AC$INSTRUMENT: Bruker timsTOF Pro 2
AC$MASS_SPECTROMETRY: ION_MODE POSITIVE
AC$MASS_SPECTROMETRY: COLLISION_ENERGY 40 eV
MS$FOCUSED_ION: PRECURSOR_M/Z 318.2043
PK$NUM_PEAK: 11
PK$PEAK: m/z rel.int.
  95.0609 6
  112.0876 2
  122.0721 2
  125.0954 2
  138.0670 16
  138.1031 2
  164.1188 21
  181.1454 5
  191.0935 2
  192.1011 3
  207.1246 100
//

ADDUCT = [M+H]+
FORMULA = C15H23N7O
SMILES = CC(C)c1nc2n(n1)CC(NC(=O)NCCn1cccn1)CC2
